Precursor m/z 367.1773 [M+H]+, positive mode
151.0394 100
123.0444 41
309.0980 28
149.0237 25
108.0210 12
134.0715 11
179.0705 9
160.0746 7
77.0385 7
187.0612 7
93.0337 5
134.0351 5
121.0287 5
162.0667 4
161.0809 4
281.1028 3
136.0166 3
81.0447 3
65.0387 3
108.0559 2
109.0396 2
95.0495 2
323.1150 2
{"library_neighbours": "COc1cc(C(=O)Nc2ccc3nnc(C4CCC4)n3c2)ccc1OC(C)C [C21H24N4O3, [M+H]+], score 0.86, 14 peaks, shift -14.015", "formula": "C20H22N4O3", "precursor_ion": "C20H23N4O3+", "groups": "amide, methoxy, benzene ring, pyridine", "smiles": "CCOc1ccc(C(=O)Nc2ccc3nnc(C4CCC4)n3c2)cc1OC", "instrument": "Bruker timsTOF Pro 2", "collision_energy": "60 eV", "ccs": "199.8"}
